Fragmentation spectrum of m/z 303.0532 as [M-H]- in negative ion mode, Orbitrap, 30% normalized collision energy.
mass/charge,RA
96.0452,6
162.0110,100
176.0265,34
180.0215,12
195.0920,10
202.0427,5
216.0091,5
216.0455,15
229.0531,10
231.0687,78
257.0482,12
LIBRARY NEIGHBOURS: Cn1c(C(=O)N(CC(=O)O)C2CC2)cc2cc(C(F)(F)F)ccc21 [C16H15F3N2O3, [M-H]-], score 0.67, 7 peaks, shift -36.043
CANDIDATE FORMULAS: C9H13F4N2O3P (+1.6 ppm), C15H13ClN2O3 (-3.3 ppm), C14H10F2N4S (+3.5 ppm), C8H18ClN2O6P (+4.5 ppm); 34 CHNOPSFCl formulas within 5 ppm
FORMULA: C15H13ClN2O3
NEUTRAL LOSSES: CH2O2 (formic acid (or H2O + CO)) to 257.0482
NAME: 2-[1-(7-chloroquinolin-4-yl)-N-cyclopropylformamido]acetic acid
SMILES: O=C(O)CN(C(=O)c1ccnc2cc(Cl)ccc12)C1CC1
